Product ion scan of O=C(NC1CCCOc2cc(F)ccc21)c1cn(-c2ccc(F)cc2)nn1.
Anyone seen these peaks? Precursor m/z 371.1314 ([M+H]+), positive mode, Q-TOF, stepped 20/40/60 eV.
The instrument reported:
- 165.0716   100
- 109.0452   33 "C7H6F+"
- 125.0402   17 "C7H6FO+"
- 136.0567   10
- 137.0769   10
- 207.0682   8 "C9H8FN4O+"
- 162.0356   7
- 134.0405   3 "C8H5FN+"
CCS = 271.4
